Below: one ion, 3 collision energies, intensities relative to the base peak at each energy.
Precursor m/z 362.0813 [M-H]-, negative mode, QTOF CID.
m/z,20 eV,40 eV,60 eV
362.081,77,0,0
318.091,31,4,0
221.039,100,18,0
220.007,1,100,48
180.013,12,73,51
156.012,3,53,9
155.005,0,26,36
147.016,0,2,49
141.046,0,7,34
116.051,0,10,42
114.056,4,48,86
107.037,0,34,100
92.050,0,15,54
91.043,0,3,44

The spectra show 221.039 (C10H9N2O2S-) as the strongest signal at low energy, with 107.037 (C6H5NO-) taking its place at high energy.
fragments: 318.091 C15H16N3O3S-; 221.039 C10H9N2O2S-; 220.007 C10H6NO3S-; 141.046 C9H5N2-; 114.056 C5H8NO2-; 107.037 C6H5NO-
formula: C16H17N3O5S
smiles: CS(=O)(=O)c1ccccc1-n1cc(C(=O)N2CCCC2C(=O)O)cn1
